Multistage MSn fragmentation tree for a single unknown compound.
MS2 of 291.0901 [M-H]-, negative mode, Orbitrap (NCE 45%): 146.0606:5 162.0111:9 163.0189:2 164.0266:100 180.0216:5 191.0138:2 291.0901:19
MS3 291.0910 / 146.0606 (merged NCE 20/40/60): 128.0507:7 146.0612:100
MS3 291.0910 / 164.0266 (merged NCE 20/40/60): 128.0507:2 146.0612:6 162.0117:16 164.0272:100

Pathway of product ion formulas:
C15H16ClN2O2-, minus C6H9NO2 gives C9H7ClN-
FORMULA	C15H17ClN2O2
NAME	2-(6-chloro-1H-indol-3-yl)-N-[(oxolan-3-yl)methyl]acetamide
SMILES	O=C(Cc1c[nH]c2cc(Cl)ccc12)NCC1CCOC1
